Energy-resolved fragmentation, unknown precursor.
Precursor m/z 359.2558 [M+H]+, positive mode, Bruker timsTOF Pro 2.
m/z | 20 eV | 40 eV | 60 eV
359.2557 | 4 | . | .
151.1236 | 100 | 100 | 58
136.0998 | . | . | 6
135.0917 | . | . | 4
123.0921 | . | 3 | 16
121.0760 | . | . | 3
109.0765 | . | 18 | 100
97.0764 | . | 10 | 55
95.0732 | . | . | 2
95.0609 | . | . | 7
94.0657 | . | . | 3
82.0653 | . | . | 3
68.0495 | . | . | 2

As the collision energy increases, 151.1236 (C9H15N2+) gives way to 109.0765 (C6H9N2+) as the dominant ion.
State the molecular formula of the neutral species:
C19H30N6O
Structure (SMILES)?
n1(C)ccnc1C1C(CNCc2cn(C)nc2C(C)(C)C)CC(=O)N1C
